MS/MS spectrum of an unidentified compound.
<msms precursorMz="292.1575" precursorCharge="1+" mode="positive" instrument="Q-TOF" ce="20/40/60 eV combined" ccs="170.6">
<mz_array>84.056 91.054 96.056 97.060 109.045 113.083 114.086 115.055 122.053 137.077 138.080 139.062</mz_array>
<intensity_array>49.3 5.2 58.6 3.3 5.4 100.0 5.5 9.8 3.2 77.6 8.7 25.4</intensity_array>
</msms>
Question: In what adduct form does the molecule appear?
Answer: [M+H]+
Question: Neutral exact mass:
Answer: 291.1495
Question: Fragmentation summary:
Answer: 137.077 C9H10F+; 113.083 C4H9N4+; 96.056 C4H6N3+
Question: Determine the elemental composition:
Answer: C14H18FN5O
Question: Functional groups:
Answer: urea; benzene ring; aryl fluoride
Question: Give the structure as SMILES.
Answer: Cc1cc(CNC(=O)NCc2ncnn2C)cc(C)c1F
Question: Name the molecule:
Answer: 1-[(4-fluoro-3,5-dimethylphenyl)methyl]-3-[(1-methyl-1H-1,2,4-triazol-5-yl)methyl]urea
